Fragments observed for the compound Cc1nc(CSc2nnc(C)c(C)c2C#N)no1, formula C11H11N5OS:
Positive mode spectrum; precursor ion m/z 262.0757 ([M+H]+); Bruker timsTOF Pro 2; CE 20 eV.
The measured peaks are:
major, over 30% at m/z 166.044 [C7H8N3S+] 220.066 [C9H10N5S+].
moderate, 5 to 30% at m/z 176.028 178.044 [C8H8N3S+] 203.039 [C9H7N4S+] 221.064 244.065 262.076.
Ion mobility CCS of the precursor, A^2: 155.2
